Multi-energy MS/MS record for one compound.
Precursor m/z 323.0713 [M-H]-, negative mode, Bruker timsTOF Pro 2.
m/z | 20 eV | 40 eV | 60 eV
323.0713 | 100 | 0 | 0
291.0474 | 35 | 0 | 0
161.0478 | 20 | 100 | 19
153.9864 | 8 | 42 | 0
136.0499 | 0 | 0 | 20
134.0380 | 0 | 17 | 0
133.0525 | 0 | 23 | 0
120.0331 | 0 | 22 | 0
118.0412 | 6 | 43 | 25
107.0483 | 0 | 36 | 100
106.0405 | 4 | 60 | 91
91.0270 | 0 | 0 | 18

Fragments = 291.0474 C13H9ClFN4O-; 153.9864 C7H2ClFN-; 136.0499 C6H6N3O-; 118.0412 C6H4N3-; 106.0405 C5H4N3-
Formula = C14H14ClFN4O2
Smiles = COC1CC(c2ncn[nH]2)N(C(=O)c2cccc(F)c2Cl)C1
Name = 5-[(2S,4R)-1-(2-chloro-3-fluorobenzoyl)-4-methoxypyrrolidin-2-yl]-1H-1,2,4-triazole
